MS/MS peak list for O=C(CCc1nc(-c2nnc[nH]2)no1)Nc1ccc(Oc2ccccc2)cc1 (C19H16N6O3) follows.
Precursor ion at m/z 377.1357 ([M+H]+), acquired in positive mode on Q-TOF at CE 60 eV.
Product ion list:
strong (>30%): 110.047
medium (5-30%): 68.024 93.058 95.035 111.030 115.055 121.051 141.071 146.046 222.091
weak (<5%): 129.069 184.076
CCS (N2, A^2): 199.6
